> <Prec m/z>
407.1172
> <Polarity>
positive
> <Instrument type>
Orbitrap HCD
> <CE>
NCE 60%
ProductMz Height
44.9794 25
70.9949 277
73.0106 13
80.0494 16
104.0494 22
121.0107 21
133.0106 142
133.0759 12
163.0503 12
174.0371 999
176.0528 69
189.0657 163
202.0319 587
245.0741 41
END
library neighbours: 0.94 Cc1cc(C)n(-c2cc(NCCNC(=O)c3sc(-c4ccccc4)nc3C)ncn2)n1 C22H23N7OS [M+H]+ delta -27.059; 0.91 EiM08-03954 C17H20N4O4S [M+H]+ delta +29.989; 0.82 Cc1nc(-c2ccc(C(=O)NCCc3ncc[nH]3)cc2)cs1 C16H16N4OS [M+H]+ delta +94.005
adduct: [M+H]+
formula: C21H18N4O3S
fragments: 245.0741 C13H13N2OS+, 202.0319 C11H8NOS+, 189.0657 C10H9N2O2+, 176.0528 C10H10NS+, 174.0371 C10H8NS+
smiles: Cc1nc(-c2ccccc2)sc1C(=O)NCCn1nc(-c2ccco2)ccc1=O
